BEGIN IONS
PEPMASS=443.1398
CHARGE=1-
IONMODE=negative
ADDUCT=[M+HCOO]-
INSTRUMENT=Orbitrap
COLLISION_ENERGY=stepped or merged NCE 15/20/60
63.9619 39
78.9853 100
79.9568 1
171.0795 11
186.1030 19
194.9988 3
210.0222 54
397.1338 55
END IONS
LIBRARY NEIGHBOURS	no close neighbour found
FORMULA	C20H22N4O3S
PRECURSOR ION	C21H23N4O5S-
SMILES	Cc1nn(C)c(NC(=O)Nc2ccc(CS(C)(=O)=O)cc2)c1-c1ccccc1
